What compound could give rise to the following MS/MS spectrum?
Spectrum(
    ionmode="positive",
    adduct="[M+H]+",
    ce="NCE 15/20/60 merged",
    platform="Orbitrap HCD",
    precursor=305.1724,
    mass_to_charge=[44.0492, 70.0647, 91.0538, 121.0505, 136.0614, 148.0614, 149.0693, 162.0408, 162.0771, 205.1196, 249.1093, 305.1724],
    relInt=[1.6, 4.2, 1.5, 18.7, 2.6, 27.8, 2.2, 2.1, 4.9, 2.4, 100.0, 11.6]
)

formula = C14H20N6O2
groups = aniline nitrogen, carbamate
smiles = CN(C(=O)OC(C)(C)C)C1CN(c2ccc3nncn3n2)C1
